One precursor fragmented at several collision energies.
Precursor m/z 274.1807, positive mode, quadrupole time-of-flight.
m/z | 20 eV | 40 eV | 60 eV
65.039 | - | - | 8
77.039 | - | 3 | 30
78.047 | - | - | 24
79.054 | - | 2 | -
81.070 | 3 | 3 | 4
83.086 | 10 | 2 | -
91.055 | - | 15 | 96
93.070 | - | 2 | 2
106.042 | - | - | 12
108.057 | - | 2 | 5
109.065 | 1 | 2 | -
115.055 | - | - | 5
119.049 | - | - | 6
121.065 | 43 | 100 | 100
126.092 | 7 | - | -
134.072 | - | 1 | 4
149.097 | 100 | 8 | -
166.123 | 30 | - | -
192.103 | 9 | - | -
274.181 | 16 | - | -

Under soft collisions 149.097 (C10H13O+) leads; under hard collisions 121.065 (C8H9O+) leads.
Adduct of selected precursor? [M+H-H2O]+. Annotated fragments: 166.123 C10H16NO+; 149.097 C10H13O+; 121.065 C8H9O+; 106.042 C7H6O+; 91.055 C7H7+; 78.047 C6H6+; 77.039 C6H5+. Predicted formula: C17H25NO3. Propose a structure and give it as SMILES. COc1cccc(CC(C)NC(=O)CC2(O)CCCC2)c1.
